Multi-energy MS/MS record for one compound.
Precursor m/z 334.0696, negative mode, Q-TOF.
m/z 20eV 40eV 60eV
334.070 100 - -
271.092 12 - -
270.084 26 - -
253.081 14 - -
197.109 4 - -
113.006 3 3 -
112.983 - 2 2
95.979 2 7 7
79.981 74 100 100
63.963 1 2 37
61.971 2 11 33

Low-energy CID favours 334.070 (C15H16N3O2S2-), whereas high-energy CID favours 79.981 (H2NO2S-).
Adduct: [M-H]-
Formula: C15H17N3O2S2
Smiles: S(N)(=O)(=O)c1cnc(NCC2CC23CCc2ccccc23)s1
Name: 2-[({2',3'-dihydrospiro[cyclopropane-1,1'-inden]-3-yl}methyl)amino]-1,3-thiazole-5-sulfonamide
